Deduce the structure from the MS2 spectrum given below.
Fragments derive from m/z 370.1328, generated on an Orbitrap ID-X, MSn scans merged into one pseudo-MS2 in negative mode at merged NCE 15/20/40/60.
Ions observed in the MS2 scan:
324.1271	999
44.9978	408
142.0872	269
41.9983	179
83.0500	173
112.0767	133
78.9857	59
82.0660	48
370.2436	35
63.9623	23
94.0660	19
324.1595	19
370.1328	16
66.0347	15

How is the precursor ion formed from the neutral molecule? [M+HCOO]-. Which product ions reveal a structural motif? 41.9983 = cyanate. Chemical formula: C16H23NO4S. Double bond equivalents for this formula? 6. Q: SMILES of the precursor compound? Cc1ccc(CNC(=O)C2(C(C)C)COC2)cc1S(C)(=O)=O.
